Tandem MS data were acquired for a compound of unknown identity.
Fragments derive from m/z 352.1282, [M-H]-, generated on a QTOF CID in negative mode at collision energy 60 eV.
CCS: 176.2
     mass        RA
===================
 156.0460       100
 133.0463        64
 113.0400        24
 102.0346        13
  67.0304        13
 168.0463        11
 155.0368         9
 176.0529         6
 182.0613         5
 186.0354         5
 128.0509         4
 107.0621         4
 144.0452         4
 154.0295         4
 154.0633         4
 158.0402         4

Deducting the [M-H]- adduct from the precursor gives 352.1282 + 1.0073 = 353.1355 Da.
Formula: C17H18F3N3O2, +1.0 ppm, RDBE 9 (one of 68 candidates at 10 ppm).
Identify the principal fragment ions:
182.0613 C12H8NO-, loss of C5H9F3N2O
156.0460 C10H6NO-, loss of C7H11F3N2O
155.0368 C10H5NO-, loss of C7H12F3N2O
133.0463 C9H6F-, loss of C8H11F2N3O2
113.0400 C9H5-, loss of C8H12F3N3O2
102.0346 C7H4N-, loss of C10H13F3N2O2
67.0304 C3H3N2-, loss of C14H14F3NO2
Proposed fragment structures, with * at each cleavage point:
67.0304 *n1cccn1
Confirmed: O=C(NC1CC(O)C1n1cccn1)c1ccccc1CCC(F)(F)F (C17H18F3N3O2).
